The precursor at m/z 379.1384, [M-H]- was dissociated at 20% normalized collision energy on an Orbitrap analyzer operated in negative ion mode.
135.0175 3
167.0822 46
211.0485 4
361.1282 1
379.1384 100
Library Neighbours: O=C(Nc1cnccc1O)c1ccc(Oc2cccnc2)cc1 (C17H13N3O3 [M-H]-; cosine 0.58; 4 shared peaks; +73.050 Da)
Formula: C18H19F3N4O2
Smiles: CNC(=O)C1(NC(=O)c2cccc(-n3nccc3C(F)(F)F)c2)CCCC1
